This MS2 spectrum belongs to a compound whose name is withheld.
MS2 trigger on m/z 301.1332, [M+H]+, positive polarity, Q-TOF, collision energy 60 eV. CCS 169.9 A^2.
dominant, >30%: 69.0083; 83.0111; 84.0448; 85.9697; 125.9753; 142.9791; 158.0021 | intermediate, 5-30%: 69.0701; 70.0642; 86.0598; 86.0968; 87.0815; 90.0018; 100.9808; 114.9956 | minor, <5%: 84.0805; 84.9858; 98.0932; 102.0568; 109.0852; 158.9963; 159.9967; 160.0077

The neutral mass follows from [M+H]+ as 301.1332 - 1.0073 = 300.1259 Da.
36 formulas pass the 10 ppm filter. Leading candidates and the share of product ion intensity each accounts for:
C12H20N4O3S +1.0 ppm, 99%
C14H21ClN2O3 +6.2 ppm, 80%
C13H21N2O4P +6.8 ppm, 80%
C10H19F3N4OS +9.2 ppm, 88%
m/z 102.0568 fits C12H20N4O3S (as C4H8NO2+) and rules out C10H19F3N4OS.
Fragment-based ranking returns C12H20N4O3S; error = +1.0 ppm, RDBE = 5.
How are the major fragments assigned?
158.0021 C4H4N3O2S+, loss of C8H17NO
125.9753 C3N3OS+, loss of C9H21NO2
100.9808 C2HN2OS+, loss of C10H20N2O2
86.0598 C4H8NO+, loss of C8H13N3O2S
85.9697 C2NOS+, loss of C10H21N3O2
84.0448 C4H6NO+, loss of C8H15N3O2S
83.0111 C4H3O2+, loss of C8H18N4OS
69.0701 C5H9+, loss of C7H12N4O3S
69.0083 C2HN2O+, loss of C10H20N2O2S
Pieces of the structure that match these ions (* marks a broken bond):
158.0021 *C(=O)Nc1nnc(OC)s1
125.9753 *C(=O)Nc1nnc(*)s1
100.9808 *Oc1nnc(*)s1
69.0701 *CC(*)C(C)C
Correct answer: COc1nnc(NC(=O)N2CCCOC(C(C)C)C2)s1 with formula C12H20N4O3S
